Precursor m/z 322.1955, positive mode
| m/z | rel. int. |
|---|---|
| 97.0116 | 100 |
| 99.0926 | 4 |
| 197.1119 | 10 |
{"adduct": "[M+H]+", "formula": "C17H27N3OS", "precursor_ion": "C17H28N3OS+", "fragments": "197.1119 C10H17N2S+; 99.0926 C5H11N2+; 97.0116 C5H5S+", "smiles": "O=C(NC1CCCCC1)N1CCCN(Cc2cccs2)CC1", "instrument": "Bruker timsTOF Pro 2", "collision_energy": "40 eV", "ccs": "178.6"}
